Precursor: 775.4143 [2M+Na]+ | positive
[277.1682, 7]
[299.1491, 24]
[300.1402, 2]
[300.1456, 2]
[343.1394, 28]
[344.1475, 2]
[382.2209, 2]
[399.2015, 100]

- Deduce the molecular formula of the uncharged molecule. C19H28N4O4
- Formula, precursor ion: C38H56N8NaO8+
- Predicted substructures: amide, urea, carbamate, benzene ring, piperidine
- Connectivity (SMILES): CC1C(C(=O)Nc2cccc(NC(N)=O)c2)CCCN1C(=O)OC(C)(C)C
- Instrument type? Bruker timsTOF Pro 2
- Energy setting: 40 eV
- CCS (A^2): 276.6
